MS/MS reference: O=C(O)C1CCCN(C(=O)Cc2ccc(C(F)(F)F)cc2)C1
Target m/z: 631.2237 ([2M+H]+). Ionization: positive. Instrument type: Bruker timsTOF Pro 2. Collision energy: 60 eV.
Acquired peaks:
strong (>30%): 84.081 [C5H10N+] 112.076 [C6H10NO+] 130.087 [C6H12NO2+]
medium (5-30%): 159.042 [C8H6F3+] 316.116 [C15H17F3NO3+]
CCS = 226.1
